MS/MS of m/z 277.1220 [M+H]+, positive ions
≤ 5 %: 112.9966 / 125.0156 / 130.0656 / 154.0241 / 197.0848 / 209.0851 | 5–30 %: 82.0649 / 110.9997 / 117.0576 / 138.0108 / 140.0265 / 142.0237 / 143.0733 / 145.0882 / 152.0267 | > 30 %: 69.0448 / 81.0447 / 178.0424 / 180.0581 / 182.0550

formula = C14H17ClN4
fragments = 180.0581 C10H11ClN+; 178.0424 C10H9ClN+; 143.0733 C10H9N+; 140.0265 C7H7ClN+; 138.0108 C7H5ClN+; 82.0649 C5H8N+; 81.0447 C4H5N2+; 69.0448 C3H5N2+
groups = secondary amine; aniline nitrogen; benzene ring; pyrrolidine; imidazole; aryl chloride
smiles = Clc1cccc(N2CCC(NCc3ncc[nH]3)C2)c1
instrument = Bruker timsTOF Pro 2
collision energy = 40 eV
ccs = 161.5
